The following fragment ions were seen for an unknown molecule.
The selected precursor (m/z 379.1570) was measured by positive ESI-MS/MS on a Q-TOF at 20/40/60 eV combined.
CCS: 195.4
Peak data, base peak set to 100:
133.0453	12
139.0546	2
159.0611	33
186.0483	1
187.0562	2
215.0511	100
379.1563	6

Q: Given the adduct [M+H]+, what is the neutral mass? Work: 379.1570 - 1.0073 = 378.1497 Da.
formula_candidates=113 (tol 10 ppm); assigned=C21H19FN4O2; error=+1.4 ppm; rdbe=14
Major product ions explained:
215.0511 C13H8FO2+, loss of C8H12N4
159.0611 C11H8F+, loss of C10H12N4O2
Substructure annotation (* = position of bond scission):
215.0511 *C(=O)c1ccc(Oc2ccc(F)cc2)cc1
Solution: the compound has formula C21H19FN4O2 and SMILES C1CN(c2ncccn2)CCN1C(=O)c1ccc(Oc2ccc(F)cc2)cc1.
